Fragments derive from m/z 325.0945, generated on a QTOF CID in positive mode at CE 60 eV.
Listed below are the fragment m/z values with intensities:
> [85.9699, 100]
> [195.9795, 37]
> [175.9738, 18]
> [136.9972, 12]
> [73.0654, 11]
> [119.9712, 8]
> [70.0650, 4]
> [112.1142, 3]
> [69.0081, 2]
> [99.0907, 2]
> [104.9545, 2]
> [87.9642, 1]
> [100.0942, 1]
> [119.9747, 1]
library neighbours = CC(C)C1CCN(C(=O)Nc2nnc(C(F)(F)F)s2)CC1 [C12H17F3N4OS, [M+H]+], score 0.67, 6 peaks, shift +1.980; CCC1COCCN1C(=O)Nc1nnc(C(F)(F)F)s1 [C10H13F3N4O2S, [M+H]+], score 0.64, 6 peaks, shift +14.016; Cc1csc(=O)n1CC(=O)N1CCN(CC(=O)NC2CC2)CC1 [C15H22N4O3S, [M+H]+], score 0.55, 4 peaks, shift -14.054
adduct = [M+H]+
formula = C11H15F3N4O2S
fragments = 195.9795 C4HF3N3OS+; 136.9972 C3H3F2N2S+; 119.9712 C3F2NS+; 73.0654 C4H9O+; 70.0650 C4H8N+
smiles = O=C(Nc1nnc(C(F)(F)F)s1)N(CCCCO)C1CC1
